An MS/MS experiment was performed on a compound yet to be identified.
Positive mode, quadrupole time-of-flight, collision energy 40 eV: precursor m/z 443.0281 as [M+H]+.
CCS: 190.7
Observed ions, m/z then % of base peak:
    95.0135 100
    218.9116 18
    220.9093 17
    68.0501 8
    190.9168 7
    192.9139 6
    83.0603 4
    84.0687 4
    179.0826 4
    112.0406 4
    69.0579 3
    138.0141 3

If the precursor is [M+H]+, then M = 443.0281 - 1.0073 = 442.0208 Da.
Elemental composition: C17H19BrN2O5S, +2.3 ppm, RDBE 9.
Proposed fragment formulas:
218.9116 C6H4BrO2S+, loss of C11H16N2O3
190.9168 C5H4BrOS+, loss of C12H16N2O4
95.0135 C5H3O2+, loss of C12H17BrN2O3S
83.0603 C4H7N2+, loss of C13H13BrO5S
68.0501 C4H6N+, loss of C13H14BrNO5S
Matched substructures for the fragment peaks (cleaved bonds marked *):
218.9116 *c1ccc(Br)cc1S(*)(=O)=O
95.0135 *C(=O)c1ccco1
83.0603 *N1CCN(*)CC1
Compound: CCOc1ccc(Br)cc1S(=O)(=O)N1CCN(C(=O)c2ccco2)CC1; Formula: C17H19BrN2O5S
